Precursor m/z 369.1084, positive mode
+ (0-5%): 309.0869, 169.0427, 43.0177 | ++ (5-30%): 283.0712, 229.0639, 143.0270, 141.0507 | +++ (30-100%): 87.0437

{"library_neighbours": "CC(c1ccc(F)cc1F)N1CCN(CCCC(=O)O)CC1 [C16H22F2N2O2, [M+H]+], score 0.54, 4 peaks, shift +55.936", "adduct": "[M+H]+", "neutral_mass": "368.1006", "formula": "C17H18F2N2O3S", "smiles": "CC(c1cc(F)ccc1F)N(C)C(=O)c1cnc(C2(C)OCCO2)s1", "instrument": "Orbitrap ID-X", "collision_energy": "NCE 30%"}
